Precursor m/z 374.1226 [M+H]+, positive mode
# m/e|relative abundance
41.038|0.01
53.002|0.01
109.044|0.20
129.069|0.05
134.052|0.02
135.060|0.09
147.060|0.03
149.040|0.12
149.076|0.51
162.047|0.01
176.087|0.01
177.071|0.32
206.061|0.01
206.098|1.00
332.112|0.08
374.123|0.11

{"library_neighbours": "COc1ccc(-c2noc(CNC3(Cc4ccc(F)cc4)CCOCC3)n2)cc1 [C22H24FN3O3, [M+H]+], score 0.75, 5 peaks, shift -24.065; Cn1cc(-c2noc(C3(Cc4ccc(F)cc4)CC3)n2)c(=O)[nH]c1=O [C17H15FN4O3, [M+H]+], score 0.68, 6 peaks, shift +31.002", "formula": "C20H20FNO3S", "precursor_ion": "C20H21FNO3S+", "diagnostic_ions": "109.044 = fluorobenzyl", "rdbe": "11", "class": "Organoheterocyclic compounds > Thienopyridines", "smiles": "CC(=O)Oc1cc2c(s1)CCN(C(C(=O)C1CC1)c1ccccc1F)C2", "name": "Prasugrel", "instrument": "Orbitrap ID-X", "collision_energy": "merged NCE 20/30/60"}
